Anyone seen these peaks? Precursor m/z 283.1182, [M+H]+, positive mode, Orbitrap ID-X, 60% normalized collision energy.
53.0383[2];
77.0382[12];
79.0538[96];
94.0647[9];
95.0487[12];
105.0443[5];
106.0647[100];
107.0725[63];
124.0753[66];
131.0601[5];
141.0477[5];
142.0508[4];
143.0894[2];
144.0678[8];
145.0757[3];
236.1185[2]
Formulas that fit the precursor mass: C15H22OS2 (-1.0 ppm), C10H14F4N4O (+1.9 ppm), C15H14N4O2 (-2.7 ppm), C7H16ClFN8O (-3.7 ppm); 12 CHNOPSFCl formulas within 5 ppm. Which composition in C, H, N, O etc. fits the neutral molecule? C15H14N4O2. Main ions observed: 107.0725 C7H9N+, 106.0647 C7H8N+, 77.0382 C6H5+. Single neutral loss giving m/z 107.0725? C8H6N3O2. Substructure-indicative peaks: 77.0382 = phenyl. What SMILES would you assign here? Cc1cccc(Cn2nc(C)c3c([N+](=O)[O-])cccc32)n1. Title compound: 3-methyl-1-((6-methylpyridin-2-yl)methyl)-4-nitro-1H-indazole.
